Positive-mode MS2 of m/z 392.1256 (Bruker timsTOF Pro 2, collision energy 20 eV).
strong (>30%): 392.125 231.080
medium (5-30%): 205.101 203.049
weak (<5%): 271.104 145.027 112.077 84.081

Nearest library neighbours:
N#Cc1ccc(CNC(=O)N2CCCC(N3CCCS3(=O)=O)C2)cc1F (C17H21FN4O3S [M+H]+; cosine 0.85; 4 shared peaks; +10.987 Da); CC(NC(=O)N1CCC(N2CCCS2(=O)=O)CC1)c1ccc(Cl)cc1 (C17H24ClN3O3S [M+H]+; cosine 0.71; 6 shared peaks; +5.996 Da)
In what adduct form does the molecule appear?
[M+H]+
Formula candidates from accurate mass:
C16H20F3N3O3S (+1.5 ppm), C14H25F3NO4PS (-2.8 ppm), C10H23ClFN7O4S (-5.5 ppm), C11H18F5N7OS (-7.8 ppm), C16H26NO6PS (-9.0 ppm); 140 CHNOPSFCl formulas within 10 ppm
Q: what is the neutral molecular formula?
C16H20F3N3O3S
Which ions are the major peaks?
231.080 C9H15N2O3S+; 205.101 C8H17N2O2S+; 112.077 C6H10NO+; 84.081 C5H10N+
Count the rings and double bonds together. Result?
7
Which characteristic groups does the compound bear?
sulfonamide; urea; benzene ring; piperidine; aryl fluoride
Molecular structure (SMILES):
O=C(NCc1c(F)cc(F)cc1F)N1CCC(N2CCCS2(=O)=O)CC1
